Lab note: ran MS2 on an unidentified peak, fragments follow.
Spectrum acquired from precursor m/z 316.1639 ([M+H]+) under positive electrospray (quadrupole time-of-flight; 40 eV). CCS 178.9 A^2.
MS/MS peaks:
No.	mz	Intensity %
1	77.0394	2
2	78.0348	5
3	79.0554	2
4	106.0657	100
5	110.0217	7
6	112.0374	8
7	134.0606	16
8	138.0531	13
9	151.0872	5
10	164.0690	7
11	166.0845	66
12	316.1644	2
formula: C15H20F3N3O
smiles: CC(C(=O)NC1CCN(CC(F)(F)F)CC1)c1cccnc1
